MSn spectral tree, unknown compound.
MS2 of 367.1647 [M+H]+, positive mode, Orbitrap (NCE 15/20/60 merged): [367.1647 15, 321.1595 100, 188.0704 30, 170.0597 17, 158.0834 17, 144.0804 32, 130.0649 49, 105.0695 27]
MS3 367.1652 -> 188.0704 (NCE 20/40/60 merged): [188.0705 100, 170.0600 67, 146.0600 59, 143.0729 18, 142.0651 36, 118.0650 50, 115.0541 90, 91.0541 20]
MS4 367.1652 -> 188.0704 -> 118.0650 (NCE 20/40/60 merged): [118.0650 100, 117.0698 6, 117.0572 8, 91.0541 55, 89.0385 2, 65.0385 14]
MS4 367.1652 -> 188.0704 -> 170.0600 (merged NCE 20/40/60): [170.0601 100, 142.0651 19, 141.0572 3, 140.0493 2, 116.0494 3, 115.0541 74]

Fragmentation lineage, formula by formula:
C21H23N2O4+ -(C10H13NO2)-> C11H10NO2+ -(C3H2O2)-> C8H8N+
C21H23N2O4+ -(C10H13NO2)-> C11H10NO2+ -(H2O)-> C11H8NO+
{"formula": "C21H22N2O4", "smiles": "Cc1ccc(C)c(OCC(=O)NC(Cc2c[nH]c3ccccc23)C(=O)O)c1", "name": "2-[2-(2,5-dimethylphenoxy)acetamido]-3-(1H-indol-3-yl)propanoicacid"}
